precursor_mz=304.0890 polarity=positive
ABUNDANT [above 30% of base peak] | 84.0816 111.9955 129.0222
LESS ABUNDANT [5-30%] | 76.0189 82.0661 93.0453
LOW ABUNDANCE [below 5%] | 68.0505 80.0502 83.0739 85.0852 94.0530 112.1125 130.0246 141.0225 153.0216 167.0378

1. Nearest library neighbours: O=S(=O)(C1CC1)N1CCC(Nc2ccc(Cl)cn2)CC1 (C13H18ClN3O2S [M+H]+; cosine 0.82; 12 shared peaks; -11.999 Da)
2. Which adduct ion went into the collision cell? [M+H]+
3. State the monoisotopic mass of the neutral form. 303.0808
4. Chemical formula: C12H18ClN3O2S
5. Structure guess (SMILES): CCS(=O)(=O)N1CCC(Nc2ccc(Cl)cn2)CC1
6. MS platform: Bruker timsTOF Pro 2
7. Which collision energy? 60 eV
8. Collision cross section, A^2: 162.0
